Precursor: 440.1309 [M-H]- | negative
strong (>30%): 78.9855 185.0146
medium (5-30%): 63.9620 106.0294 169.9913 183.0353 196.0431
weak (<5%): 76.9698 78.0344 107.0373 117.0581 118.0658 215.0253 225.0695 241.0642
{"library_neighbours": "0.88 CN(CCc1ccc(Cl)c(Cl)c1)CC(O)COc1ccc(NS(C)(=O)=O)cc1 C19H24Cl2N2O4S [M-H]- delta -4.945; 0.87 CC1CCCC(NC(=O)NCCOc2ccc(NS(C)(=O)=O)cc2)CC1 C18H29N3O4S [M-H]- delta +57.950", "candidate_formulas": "C14H27F3NO9P (+1.4 ppm), C14H25ClF5N5OS (-1.5 ppm), C19H27N3O5S2 (-2.3 ppm); 110 CHNOPSFCl formulas within 5 ppm", "formula": "C19H27N3O5S2", "precursor_ion": "C19H26N3O5S2-", "fragments": "196.0431 C9H10NO2S-, 185.0146 C7H7NO3S-, 183.0353 C8H9NO2S-, 169.9913 C6H4NO3S-, 106.0294 C6H4NO-, 78.9855 CH3O2S-, 76.9698 CHO2S-, 63.9620 O2S-", "class": "Benzene and substituted derivatives / Sulfanilides", "smiles": "CN(CCOc1ccc(NS(C)(=O)=O)cc1)CCc1ccc(NS(C)(=O)=O)cc1", "name": "Dofetilide", "instrument": "Orbitrap ID-X", "collision_energy": "60% (normalized)"}
